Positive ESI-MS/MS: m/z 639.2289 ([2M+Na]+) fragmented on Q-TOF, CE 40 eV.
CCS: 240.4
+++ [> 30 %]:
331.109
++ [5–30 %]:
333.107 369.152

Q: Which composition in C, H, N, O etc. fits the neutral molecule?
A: C15H20N2O3S
Q: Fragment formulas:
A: 331.109 C15H20N2NaO3S+
Q: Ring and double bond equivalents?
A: 7
